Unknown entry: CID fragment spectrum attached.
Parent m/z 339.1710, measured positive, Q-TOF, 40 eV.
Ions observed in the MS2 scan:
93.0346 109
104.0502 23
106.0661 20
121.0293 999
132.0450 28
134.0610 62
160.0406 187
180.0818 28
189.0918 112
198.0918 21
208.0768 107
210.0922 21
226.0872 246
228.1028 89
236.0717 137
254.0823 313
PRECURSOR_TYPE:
[M+H]+
Formula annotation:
C20H22N2O3
Which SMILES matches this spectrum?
Cc1c(NC(=O)c2cccc(OC3CCCC3)c2)cccc1C(N)=O
State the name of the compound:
3-[3-(cyclopentyloxy)benzamido]-2-methylbenzamide
